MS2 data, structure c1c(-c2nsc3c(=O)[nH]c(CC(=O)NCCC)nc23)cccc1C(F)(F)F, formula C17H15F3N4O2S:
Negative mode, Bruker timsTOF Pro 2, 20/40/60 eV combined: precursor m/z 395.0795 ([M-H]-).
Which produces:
mz,intensity,formula
95.991,4,
267.021,6,
310.028,100,C13H7F3N3OS-
395.080,39,C17H14F3N4O2S-
Ion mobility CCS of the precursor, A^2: 191.1
